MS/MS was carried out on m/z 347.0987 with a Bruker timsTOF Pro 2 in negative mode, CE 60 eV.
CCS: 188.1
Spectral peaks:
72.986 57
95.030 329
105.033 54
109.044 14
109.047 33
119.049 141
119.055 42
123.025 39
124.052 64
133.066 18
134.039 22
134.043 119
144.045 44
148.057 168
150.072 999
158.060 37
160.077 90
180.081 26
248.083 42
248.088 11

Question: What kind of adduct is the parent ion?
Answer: [M-H]-
Question: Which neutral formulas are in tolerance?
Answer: C14H20O10 (+0.9 ppm), C16H17FN4O2S (+1.0 ppm), C8H22ClFN8S2 (-6.2 ppm), C11H24O10S (-8.7 ppm), C11H15ClF2N8O (+9.9 ppm); 97 CHNOPSFCl formulas within 10 ppm
Question: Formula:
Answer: C16H17FN4O2S
Question: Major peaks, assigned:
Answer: 150.072 C9H9FN-, 148.057 C9H7FN-, 134.043 C8H5FN-, 119.049 C8H7O-, 95.030 C6H4F-
Question: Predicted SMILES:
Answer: O=C(Nc1nnc(C2CC2)s1)N1CCOC(c2ccc(F)cc2)C1
